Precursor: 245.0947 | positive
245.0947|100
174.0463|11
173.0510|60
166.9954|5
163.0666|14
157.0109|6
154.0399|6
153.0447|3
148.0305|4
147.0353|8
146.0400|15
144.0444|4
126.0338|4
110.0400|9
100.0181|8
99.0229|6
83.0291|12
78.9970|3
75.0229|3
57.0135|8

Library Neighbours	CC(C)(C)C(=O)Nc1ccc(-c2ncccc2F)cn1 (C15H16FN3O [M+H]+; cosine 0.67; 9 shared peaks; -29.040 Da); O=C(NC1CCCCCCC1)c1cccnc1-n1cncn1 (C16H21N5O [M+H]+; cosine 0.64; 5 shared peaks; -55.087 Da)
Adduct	[M+H]+
Formula	C11H9FN6
Class	Organoheterocyclic compounds > Pyrazolopyrimidines > Pyrazolo3,4-dpyrimidines
Groups	aniline nitrogen; benzene ring; pyrazole; pyrimidine; aryl fluoride
Smiles	Nc1ncnc2n[nH]c(Nc3ccc(F)cc3)c12
Instrument	Orbitrap ID-X, MSn scans merged into one pseudo-MS2
Collision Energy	merged NCE 20/40/45/60
